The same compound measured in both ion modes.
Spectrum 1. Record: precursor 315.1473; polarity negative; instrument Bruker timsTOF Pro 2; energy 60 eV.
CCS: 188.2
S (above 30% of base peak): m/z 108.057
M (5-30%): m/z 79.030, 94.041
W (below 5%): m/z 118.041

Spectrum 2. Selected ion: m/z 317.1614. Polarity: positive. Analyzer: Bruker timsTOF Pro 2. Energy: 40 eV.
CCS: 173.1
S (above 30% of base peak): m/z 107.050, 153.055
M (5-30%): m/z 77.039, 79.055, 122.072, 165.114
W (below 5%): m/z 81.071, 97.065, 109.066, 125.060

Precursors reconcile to 316.1546 from 315.1473 as [M-H]-; 316.1541 from 317.1614 as [M+H]+.
Anyone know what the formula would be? C16H20N4O3. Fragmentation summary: from the [M+H]+ precursor, 153.055 C8H9O3+; 122.072 C6H8N3+; 107.050 C7H7O+; 79.055 C6H7+; 77.039 C6H5+. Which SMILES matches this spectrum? Cc1cc(C(C)N2CCN(c3cnccn3)CC2)oc1C(=O)O. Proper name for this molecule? 3-methyl-5-{1-[4-(pyrazin-2-yl)piperazin-1-yl]ethyl}furan-2-carboxylic acid.
